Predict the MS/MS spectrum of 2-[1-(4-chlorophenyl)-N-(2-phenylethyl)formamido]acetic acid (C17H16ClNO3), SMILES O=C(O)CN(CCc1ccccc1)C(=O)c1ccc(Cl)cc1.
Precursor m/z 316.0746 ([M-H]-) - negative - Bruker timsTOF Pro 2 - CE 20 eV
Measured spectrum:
91.0559 , 107
111.0009 , 138
166.0067 , 25
168.0224 , 999
180.0229 , 368
212.0123 , 153
229.0425 , 73
236.1082 , 148
254.0741 , 46
270.0698 , 34
272.0851 , 117
316.0752 , 548
